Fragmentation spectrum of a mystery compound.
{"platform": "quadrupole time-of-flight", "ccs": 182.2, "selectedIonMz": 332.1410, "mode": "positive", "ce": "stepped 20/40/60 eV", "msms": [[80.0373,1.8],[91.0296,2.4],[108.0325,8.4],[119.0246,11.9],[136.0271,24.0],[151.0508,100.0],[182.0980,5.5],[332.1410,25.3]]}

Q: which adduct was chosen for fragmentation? [M+H]+. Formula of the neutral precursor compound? C17H18FN3O3. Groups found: methoxy; urea; benzene ring; pyridine; morpholine; aryl fluoride. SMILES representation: N1(C(=O)Nc2ccc(OC)nc2)CCOC(c2ccc(F)cc2)C1.
